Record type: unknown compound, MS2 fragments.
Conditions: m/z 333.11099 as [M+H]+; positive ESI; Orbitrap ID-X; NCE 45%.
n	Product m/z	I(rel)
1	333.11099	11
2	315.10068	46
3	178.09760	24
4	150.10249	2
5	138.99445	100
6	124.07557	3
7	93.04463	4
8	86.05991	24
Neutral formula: C16H17ClN4O2. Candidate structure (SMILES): N1(c2ccnc(CNC(=O)c3ccccc3Cl)n2)CCOCC1.
